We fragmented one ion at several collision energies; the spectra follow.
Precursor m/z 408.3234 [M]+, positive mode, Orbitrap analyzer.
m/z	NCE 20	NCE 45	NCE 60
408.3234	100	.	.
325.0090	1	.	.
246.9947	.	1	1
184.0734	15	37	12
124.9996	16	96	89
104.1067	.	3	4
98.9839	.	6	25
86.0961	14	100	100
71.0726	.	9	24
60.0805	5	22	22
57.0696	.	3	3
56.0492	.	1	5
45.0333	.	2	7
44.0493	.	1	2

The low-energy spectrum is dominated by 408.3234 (C21H47NO4P+), the high-energy spectrum by 86.0961 (C5H12N+).
Fragments: 184.0734 C5H15NO4P+; 124.9996 C2H6O4P+; 98.9839 H4O4P+; 86.0961 C5H12N+; 71.0726 C4H9N+; 60.0805 C3H10N+
Formula: C21H47NO4P+
Class: Quaternary ammonium salts
Np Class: Fatty acids > Glycerophospholipids
Name: Miltefosine
Smiles: CCCCCCCCCCCCCCCCOP(=O)(O)OCC[N+](C)(C)C
